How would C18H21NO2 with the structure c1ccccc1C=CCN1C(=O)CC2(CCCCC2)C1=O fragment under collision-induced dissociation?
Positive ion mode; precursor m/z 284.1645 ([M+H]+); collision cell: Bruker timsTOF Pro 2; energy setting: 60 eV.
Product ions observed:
117.0704 [433] [C9H9+]
115.0548 [1000] [C9H7+]
95.0862 [25] [C7H11+]
91.0549 [667] [C7H7+]
